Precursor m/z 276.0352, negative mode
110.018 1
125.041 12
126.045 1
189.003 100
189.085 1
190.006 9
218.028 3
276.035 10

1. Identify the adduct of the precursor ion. [M-H]-
2. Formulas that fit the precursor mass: C10H12FNO5S (+1.6 ppm), C8H15ClF2NO3P (-7.7 ppm), C10H13ClFN3OS (-9.8 ppm); 40 CHNOPSFCl formulas within 10 ppm
3. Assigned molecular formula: C10H12FNO5S
4. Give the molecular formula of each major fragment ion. 218.028 C8H9FNO3S-, 189.003 C7H6FO3S-, 125.041 C7H6FO-
5. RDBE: 5
6. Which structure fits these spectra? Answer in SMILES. COc1cc(S(=O)(=O)N(C)CC(=O)O)ccc1F
7. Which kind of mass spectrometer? Bruker timsTOF Pro 2
8. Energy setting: 20 eV
9. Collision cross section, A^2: 154.3
